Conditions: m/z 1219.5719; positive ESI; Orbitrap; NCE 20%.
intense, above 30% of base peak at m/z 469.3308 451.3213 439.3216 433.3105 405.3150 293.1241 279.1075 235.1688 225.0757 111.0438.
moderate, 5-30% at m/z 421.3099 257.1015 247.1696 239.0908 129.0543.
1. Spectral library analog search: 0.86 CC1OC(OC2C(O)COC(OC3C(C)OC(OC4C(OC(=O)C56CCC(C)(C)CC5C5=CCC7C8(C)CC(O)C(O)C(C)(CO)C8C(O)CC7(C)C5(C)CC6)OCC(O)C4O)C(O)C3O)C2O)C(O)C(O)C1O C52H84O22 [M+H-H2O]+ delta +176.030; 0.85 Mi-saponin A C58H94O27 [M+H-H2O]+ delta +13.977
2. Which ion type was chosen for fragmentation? [M+H-H2O]+
3. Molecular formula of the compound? C58H92O28
4. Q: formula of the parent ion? C58H91O27+
5. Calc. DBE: 13
6. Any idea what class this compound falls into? Lipids and lipid-like molecules > Prenol lipids > Terpene glycosides
7. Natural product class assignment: Terpenoids; Triterpenoids; Oleanane triterpenoids
8. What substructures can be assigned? carboxylic acid; ester; alcohol; glycoside
9. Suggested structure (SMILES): CC1OC(OC2C(O)COC(OC3C(C)OC(OC4C(OC(=O)C56CCC(C)(C)CC5C5=CCC7C8(C)CC(O)C(OC9OC(C(=O)O)C(O)C(O)C9O)C(C)(CO)C8C(O)CC7(C)C5(C)CC6)OCC(O)C4O)C(O)C3O)C2O)C(O)C(O)C1O
10. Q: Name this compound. Butyroside C
11. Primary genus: Mimusops
